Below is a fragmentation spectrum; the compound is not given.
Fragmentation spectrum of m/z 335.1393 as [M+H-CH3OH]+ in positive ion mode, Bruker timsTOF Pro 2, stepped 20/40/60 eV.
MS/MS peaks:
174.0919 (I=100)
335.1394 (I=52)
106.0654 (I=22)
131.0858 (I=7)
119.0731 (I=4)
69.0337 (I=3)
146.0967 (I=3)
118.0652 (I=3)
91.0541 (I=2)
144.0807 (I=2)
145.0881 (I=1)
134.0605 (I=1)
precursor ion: C20H19N2O3+
diagnostic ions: 91.0541 = benzyl/tropylium
formula: C21H22N2O4
rdbe: 12
smiles: C(=O)(OC)c1c(C)cccc1NC(=O)Cc1ccc(N2CCCC2=O)cc1
